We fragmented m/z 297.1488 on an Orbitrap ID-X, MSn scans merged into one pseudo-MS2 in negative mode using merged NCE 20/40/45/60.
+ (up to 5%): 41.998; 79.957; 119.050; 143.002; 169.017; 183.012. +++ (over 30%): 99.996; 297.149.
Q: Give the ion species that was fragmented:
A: [M-H]-
Q: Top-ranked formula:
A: C14H23ClN4O
Q: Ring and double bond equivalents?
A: 5
Q: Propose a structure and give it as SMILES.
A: CN1CCN(CCNC(=O)c2cc(Cl)c[nH]2)CC1(C)C
